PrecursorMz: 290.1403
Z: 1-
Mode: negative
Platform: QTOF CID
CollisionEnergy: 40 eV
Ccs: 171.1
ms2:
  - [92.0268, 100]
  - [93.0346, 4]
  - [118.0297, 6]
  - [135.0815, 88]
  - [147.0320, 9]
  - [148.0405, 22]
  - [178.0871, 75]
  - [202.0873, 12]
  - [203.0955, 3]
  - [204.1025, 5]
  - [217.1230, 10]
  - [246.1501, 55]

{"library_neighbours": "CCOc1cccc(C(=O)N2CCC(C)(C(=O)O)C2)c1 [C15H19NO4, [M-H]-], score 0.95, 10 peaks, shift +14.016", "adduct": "[M-H]-", "formula": "C16H21NO4", "fragments": "246.1501 C15H20NO2-; 178.0871 C10H12NO2-; 148.0405 C8H6NO2-; 135.0815 C9H11O-; 92.0268 C6H4O-", "smiles": "CCCOc1cccc(C(=O)N2CCC(C)(C(=O)O)C2)c1"}
